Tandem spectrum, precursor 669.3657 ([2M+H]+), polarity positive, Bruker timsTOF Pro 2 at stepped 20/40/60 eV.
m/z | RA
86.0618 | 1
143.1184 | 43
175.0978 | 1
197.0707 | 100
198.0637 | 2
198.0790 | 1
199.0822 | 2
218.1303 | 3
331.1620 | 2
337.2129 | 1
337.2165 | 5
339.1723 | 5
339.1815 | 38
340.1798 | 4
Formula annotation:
C20H22N4O
Can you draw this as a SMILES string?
CC(=O)Nc1ccc(CNCCc2ccc(-n3cccn3)cc2)cc1
Title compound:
N-{4-[({2-[4-(1H-pyrazol-1-yl)phenyl]ethyl}amino)methyl]phenyl}acetamide
